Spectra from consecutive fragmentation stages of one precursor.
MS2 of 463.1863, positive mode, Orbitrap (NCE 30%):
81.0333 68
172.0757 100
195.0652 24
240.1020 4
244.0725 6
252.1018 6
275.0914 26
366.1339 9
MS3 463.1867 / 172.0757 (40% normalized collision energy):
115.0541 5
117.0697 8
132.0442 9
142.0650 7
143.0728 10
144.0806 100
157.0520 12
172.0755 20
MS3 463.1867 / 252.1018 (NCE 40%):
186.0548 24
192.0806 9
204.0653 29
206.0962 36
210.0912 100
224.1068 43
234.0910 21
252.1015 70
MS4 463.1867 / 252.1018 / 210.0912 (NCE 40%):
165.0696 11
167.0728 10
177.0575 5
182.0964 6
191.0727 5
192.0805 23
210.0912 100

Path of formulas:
C26H27N2O6+, minus C15H17NO5 gives C11H10NO+
C26H27N2O6+, minus C10H13NO4 gives C16H14NO2+, minus C2H2O gives C14H12NO+
Determine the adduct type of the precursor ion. [M+H]+. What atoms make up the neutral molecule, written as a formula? C26H26N2O6. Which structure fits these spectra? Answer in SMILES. c1(OC)c(OC)cc(C(=O)N(Cc2ccco2)Cc2cc3ccc(C)cc3[nH]c2=O)cc1OC.
